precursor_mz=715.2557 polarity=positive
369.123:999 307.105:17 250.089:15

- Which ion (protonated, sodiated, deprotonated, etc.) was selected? [2M+Na]+
- Neutral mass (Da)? 346.1329
- What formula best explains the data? C18H19FN2O4
- MS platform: Bruker timsTOF Pro 2
- Energy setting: 60 eV
- Collision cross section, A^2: 257.3
